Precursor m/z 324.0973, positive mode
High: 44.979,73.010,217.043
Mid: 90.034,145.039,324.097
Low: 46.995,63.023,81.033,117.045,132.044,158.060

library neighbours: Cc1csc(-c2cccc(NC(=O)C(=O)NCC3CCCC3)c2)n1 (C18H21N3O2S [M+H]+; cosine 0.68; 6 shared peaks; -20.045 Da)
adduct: [M+H]+
candidate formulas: C15H15F2N3OS (-1.1 ppm), C11H14N7O3P (+1.4 ppm), C7H17ClF3N7S (-2.0 ppm), C12H22ClN3OS2 (+2.3 ppm), C9H18Cl2F3N5 (+2.7 ppm); 32 CHNOPSFCl formulas within 5 ppm
formula: C15H15F2N3OS
fragments: 217.043 C11H9N2OS+; 145.039 C8H5N2O+; 90.034 C6H4N+
rdbe: 9
smiles: Cc1csc(-c2ccc(NC(=O)N3CCC(F)(F)C3)cc2)n1
instrument: Orbitrap ID-X, MSn scans merged into one pseudo-MS2
collision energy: NCE 20/30/40/60 merged
